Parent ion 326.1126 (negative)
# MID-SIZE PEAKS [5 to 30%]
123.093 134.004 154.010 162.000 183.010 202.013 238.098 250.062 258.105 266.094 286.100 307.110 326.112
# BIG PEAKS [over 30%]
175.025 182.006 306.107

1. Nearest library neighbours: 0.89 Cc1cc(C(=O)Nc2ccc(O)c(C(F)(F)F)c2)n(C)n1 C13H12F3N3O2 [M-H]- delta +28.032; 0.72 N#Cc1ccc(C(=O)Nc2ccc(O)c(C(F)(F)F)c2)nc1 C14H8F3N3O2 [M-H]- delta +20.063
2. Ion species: [M-H]-
3. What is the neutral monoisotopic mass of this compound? 327.1195
4. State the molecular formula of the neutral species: C15H16F3N3O2
5. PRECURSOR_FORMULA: C15H15F3N3O2-
6. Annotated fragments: 306.107 C15H14F2N3O2-; 266.094 C15H12N3O2-; 182.006 C8H2F2NO2-; 175.025 C7H4F3NO-; 162.000 C8HFNO2-
7. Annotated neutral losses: FH (hydrogen fluoride) to 306.107
8. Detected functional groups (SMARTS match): amide; phenol; benzene ring; pyrazole; trifluoromethyl
9. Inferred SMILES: CC(C)c1cc(C(=O)Nc2ccc(O)c(C(F)(F)F)c2)n(C)n1
10. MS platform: Bruker timsTOF Pro 2
11. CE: 40 eV
12. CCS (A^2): 172.5
